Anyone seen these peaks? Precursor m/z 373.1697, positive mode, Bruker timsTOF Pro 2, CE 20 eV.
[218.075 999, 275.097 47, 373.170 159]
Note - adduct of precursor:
[M+H]+
Formulas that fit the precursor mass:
C19H24N4O2S (+1.1 ppm), C15H32O6S2 (-4.3 ppm), C14H24F4N4OS (+4.6 ppm), C16H28N4O2S2 (-7.9 ppm), C13H22FN8O2P (+9.9 ppm); 83 CHNOPSFCl formulas within 10 ppm
Neutral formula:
C19H24N4O2S
Substructure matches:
amide; benzene ring
Candidate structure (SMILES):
CC(C)CCC(=O)NCC(=O)Nc1nnc(C2(c3ccccc3)CC2)s1
